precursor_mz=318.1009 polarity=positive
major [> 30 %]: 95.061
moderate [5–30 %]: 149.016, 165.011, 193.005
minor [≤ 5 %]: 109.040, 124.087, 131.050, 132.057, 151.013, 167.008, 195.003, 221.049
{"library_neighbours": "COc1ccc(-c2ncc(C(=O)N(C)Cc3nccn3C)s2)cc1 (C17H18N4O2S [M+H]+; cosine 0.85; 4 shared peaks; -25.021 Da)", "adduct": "[M+H]+", "formula": "C16H16ClN3O2", "fragments": "193.005 C10H6ClO2+; 165.011 C9H6ClO+; 149.016 C9H6Cl+; 95.061 C5H7N2+", "name": "6-chloro-N-methyl-N-[(1-methyl-1H-pyrazol-4-yl)methyl]-2H-chromene-3-carboxamide", "smiles": "CN(Cc1cnn(C)c1)C(=O)C1=Cc2cc(Cl)ccc2OC1", "instrument": "Bruker timsTOF Pro 2", "collision_energy": "40 eV", "ccs": "185.6"}
